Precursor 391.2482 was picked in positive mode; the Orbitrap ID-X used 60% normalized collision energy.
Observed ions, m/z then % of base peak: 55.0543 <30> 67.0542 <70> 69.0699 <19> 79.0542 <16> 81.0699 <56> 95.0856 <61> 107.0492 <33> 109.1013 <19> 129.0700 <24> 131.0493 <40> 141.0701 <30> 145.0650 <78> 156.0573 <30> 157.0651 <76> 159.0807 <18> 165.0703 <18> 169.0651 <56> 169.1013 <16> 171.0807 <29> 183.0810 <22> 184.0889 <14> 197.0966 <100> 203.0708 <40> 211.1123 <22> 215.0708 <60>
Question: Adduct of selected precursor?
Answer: [M+H]+
Question: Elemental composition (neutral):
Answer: C23H34O5
Question: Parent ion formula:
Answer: C23H35O5+
Question: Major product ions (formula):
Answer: 215.0708 C13H11O3+; 197.0966 C14H13O+; 169.0651 C12H9O+; 157.0651 C11H9O+; 145.0650 C10H9O+; 95.0856 C7H11+; 81.0699 C6H9+; 67.0542 C5H7+
Question: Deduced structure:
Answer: CCCCCC(O)CCC1C(O)CC2Cc3c(cccc3OCC(=O)O)CC21
Question: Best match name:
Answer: Treprostinil
